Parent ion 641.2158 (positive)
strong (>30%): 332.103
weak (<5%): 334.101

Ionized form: [2M+Na]+. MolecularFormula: C16H20ClNO3. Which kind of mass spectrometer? Bruker timsTOF Pro 2. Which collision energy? stepped 20/40/60 eV. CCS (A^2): 245.7.
